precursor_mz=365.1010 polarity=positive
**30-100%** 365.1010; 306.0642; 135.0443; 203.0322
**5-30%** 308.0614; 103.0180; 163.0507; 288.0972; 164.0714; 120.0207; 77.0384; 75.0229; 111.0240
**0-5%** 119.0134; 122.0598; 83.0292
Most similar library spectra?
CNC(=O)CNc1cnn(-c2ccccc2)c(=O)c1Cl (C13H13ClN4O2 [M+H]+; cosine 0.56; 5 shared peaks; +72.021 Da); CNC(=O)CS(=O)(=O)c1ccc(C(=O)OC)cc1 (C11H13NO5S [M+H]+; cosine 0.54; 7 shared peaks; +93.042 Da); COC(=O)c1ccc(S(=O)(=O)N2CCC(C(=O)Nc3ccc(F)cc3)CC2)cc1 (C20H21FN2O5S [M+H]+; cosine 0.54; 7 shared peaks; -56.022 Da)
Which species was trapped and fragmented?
[M+H]+
What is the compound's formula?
C16H17ClN4O4
Elemental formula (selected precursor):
C16H18ClN4O4+
Anything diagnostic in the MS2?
77.0384 = phenyl
Annotation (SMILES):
CNC(=O)CN(C)c1cnn(-c2ccc(C(=O)OC)cc2)c(=O)c1Cl
What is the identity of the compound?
methyl 4-(5-chloro-4-{methyl[(methylcarbamoyl)methyl]amino}-6-oxo-1,6-dihydropyridazin-1-yl)benzoate
MS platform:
Bruker timsTOF Pro 2
Collision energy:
stepped 20/40/60 eV
Collision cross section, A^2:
186.2
